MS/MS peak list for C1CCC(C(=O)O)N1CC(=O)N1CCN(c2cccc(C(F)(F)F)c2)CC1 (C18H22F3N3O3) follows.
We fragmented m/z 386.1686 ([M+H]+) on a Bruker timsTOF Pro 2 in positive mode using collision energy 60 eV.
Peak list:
128.0712  34% [C6H10NO2+],
110.0611  4%,
100.0762  100% [C5H10NO+],
84.0808  12% [C5H10N+],
82.0653  19% [C5H8N+],
70.0653  43% [C4H8N+]
Ion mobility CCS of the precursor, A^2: 192.8
